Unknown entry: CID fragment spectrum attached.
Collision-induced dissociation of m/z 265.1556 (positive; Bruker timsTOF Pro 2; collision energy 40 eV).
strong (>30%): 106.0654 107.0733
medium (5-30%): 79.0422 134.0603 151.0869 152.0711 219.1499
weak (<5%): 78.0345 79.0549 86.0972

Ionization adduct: [M+H]+
Write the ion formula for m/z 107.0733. C7H9N+
Are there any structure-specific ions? 86.0972 = leucine/isoleucine immonium
Based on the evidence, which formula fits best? C14H20N2O3
What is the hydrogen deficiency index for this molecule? 6
Q: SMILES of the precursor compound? CCC(C)C(NC(=O)C(C)c1cccnc1)C(=O)O
